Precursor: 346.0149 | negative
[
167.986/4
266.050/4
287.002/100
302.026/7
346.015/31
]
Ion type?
[M-H]-
Formula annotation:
C13H14ClNO6S
Groups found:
carboxylic acid, amide, sulfone, benzene ring, aryl chloride
So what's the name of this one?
2-[2-chloro-4-(1,1-dioxo-1lambda6-thiolane-3-amido)phenoxy]acetic acid
In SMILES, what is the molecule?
O=C(O)COc1ccc(NC(=O)C2CCS(=O)(=O)C2)cc1Cl
Instrument:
Bruker timsTOF Pro 2
CE:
20 eV
Collision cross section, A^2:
189.2
